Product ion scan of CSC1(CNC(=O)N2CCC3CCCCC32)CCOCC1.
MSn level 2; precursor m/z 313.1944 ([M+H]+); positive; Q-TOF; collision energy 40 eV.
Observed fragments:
+++ 30-100%: m/z 152.108; 109.102
++ 5-30%: m/z 97.066; 124.113; 107.086; 169.134
+ 0-5%: m/z 81.071; 95.086; 67.055; 79.055; 115.059; 126.128; 265.191
